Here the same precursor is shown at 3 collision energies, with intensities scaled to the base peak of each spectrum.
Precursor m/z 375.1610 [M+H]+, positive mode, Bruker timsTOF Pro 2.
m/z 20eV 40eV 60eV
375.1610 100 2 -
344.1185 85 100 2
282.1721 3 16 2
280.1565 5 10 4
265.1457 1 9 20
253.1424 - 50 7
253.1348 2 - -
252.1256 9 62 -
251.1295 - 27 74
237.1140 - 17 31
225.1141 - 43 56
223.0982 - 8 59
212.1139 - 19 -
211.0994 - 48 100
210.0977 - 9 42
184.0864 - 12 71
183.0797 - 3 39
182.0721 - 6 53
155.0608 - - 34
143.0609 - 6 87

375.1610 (C17H23N6O2S+) dominates at low energy and 211.0994 (C12H11N4+) at high energy.
Fragments	344.1185 C16H18N5O2S+; 282.1721 C16H20N5+; 265.1457 C16H17N4+; 252.1256 C14H14N5+; 251.1295 C15H15N4+; 237.1140 C14H13N4+; 225.1141 C13H13N4+; 223.0982 C13H11N4+
Formula	C17H22N6O2S
Smiles	CNS(=O)(=O)NC1CCN(c2nc3cc(C)nn3c3ccccc23)CC1
